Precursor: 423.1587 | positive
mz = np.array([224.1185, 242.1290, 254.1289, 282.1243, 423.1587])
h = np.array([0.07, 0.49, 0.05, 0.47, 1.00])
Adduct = [M+H]+
Candidate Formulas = C16H22F4N6OS (+0.5 ppm), C23H23ClN4O2 (+1.1 ppm), C11H27ClN6O9 (-3.3 ppm); 99 CHNOPSFCl formulas within 5 ppm
Formula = C23H23ClN4O2
Precursor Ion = C23H24ClN4O2+
Fragments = 282.1243 C16H16N3O2+, 242.1290 C14H16N3O+, 224.1185 C14H14N3+
Smiles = Cc1ccc(NC(=O)COc2cc(C)nc(N3CCc4ccccc4C3)n2)c(Cl)c1
Instrument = Orbitrap ID-X
Collision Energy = NCE 20
